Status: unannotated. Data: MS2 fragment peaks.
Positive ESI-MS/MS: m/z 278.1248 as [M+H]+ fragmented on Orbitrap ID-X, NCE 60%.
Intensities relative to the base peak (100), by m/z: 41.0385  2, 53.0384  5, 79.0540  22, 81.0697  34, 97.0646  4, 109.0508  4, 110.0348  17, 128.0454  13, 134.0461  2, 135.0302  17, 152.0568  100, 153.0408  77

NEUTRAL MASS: 277.1175
PRECURSOR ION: C12H16N5O3+
FRAGMENTS: 152.0568 C5H6N5O+; 135.0302 C5H3N4O+; 109.0508 C4H5N4+; 97.0646 C6H9O+; 81.0697 C6H9+; 79.0540 C6H7+; 53.0384 C4H5+
DIAGNOSTIC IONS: 152.0568 = protonated guanine
FORMULA: C12H15N5O3
RDBE: 8
CLASS: Nucleosides, nucleotides, and analogues / Nucleoside and nucleotide analogues
GROUPS: alcohol, aniline nitrogen, imidazole, pyrimidine
SMILES: C=C1C(CO)C(O)CC1n1cnc2c(=O)nc(N)[nH]c21
NAME: Entecavir
